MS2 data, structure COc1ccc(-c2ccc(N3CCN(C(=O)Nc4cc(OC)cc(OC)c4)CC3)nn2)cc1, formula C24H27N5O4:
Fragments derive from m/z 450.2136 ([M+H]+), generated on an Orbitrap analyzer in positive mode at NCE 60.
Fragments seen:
strong (>30%): 180.0652 [C9H10NO3+] 213.0894 [C12H11N3O+] 228.1130 [C13H14N3O+] 271.1553 [C15H19N4O+]
medium (5-30%): 70.0647 [C4H8N+] 83.0599 [C4H7N2+] 187.0863 [C11H11N2O+] 202.0971 [C11H12N3O+] 226.0973 [C13H12N3O+] 254.1283 [C15H16N3O+] 269.1032 [C14H13N4O2+] 297.1348 [C16H17N4O2+]
